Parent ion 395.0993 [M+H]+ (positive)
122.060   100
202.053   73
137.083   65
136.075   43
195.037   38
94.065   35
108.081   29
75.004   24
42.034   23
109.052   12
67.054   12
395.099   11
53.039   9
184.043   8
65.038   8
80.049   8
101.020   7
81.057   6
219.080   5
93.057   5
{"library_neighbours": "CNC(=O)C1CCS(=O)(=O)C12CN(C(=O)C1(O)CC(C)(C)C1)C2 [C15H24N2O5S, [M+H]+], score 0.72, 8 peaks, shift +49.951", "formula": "C14H17F3N4O4S", "fragments": "202.053 C8H12NO3S+, 136.075 C8H10NO+, 122.060 C7H8NO+", "smiles": "[nH]1nc(C(=O)N2CC3(C2)C(C(=O)NC)CCS3(=O)=O)c(C)c1C(F)(F)F", "instrument": "Orbitrap ID-X, MSn scans merged into one pseudo-MS2", "collision_energy": "stepped or merged NCE 20/30/40/60"}
